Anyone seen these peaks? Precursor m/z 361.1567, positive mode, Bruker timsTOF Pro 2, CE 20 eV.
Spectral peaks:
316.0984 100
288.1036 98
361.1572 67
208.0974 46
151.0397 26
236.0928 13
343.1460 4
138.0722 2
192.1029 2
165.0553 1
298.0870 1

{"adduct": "[M+H]+", "formula": "C19H21FN2O4", "smiles": "COc1cccc(C(=O)N(C)C)c1OCC(=O)Nc1ccc(C)c(F)c1"}
